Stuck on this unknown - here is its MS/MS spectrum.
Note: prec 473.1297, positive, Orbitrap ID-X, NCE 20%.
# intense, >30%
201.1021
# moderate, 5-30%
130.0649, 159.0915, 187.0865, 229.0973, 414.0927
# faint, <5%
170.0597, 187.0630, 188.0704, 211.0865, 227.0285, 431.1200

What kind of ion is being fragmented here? [M+H]+
Give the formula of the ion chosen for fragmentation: C22H19F6N2O3+
Which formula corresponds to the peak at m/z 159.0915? C10H11N2+
What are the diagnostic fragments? 159.0915 = tryptophan immonium, 130.0649 = indolylmethyl (quinolinium)
Anyone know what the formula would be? C22H18F6N2O3
Number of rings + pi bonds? 12
Likely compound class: Carboxylic acids and derivatives / Amino acids, peptides, and analogues
Structure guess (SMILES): c1ccc2c(CC(NC(C)=O)C(=O)OCc3cc(C(F)(F)F)cc(C(F)(F)F)c3)c[nH]c2c1
